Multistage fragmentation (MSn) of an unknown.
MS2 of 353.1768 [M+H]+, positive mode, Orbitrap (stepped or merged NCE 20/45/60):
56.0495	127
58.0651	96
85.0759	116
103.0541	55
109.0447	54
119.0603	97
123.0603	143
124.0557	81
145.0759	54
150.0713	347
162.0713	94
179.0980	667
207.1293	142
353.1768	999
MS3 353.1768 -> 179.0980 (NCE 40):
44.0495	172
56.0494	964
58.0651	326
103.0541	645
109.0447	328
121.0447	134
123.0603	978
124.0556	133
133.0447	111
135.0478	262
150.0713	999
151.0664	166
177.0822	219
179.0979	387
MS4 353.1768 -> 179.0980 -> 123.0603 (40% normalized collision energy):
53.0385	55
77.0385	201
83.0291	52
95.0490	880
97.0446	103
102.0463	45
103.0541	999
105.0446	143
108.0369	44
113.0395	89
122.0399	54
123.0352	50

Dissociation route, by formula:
C20H22FN4O+ -(C10H10N2O)-> C10H12FN2+ -(C2H4N2)-> C8H8F+
formula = C20H21FN4O
smiles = CC(C(=O)N1CCNC(c2cccc(F)c2)C1)n1cnc2ccccc21
